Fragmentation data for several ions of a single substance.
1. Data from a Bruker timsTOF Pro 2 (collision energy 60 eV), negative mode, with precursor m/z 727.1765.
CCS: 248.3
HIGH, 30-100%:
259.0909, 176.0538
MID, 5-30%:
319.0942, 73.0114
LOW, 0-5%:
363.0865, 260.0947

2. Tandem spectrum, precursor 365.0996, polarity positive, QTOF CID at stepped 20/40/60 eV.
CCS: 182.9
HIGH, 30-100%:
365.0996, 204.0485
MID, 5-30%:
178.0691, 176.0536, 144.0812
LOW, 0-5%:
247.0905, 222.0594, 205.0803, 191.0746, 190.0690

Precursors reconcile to 364.0919 from 727.1765 as [2M-H]-, 364.0923 from 365.0996 as [M+H]+.
Which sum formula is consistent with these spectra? C17H20N2O3S2
Which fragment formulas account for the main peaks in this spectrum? from the [M+H]+ precursor, 247.0905 C13H15N2OS+; 204.0485 C11H10NOS+; 178.0691 C10H12NS+; 176.0536 C10H10NS+
Proposed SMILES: Cc1cc(C)c2c(C)c(C(=O)N3CCSCC3CC(=O)O)sc2n1
Give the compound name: 2-(4-{3,4,6-trimethylthieno[2,3-b]pyridine-2-carbonyl}thiomorpholin-3-yl)acetic acid
